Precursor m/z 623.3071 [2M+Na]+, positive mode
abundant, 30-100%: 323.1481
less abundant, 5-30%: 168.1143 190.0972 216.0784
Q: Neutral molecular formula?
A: C16H20N4O2
Q: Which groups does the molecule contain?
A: amide; alcohol; pyrazole
Q: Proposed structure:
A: N(C(=O)c1[nH]ccc1C1CC1)C1CC(O)C1n1cc(C)cn1
Q: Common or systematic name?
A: 3-cyclopropyl-N-[(1S,2R,3R)-3-hydroxy-2-(4-methyl-1H-pyrazol-1-yl)cyclobutyl]-1H-pyrrole-2-carboxamide
Q: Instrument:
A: Bruker timsTOF Pro 2
Q: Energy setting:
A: 60 eV
Q: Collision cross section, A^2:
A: 247.0
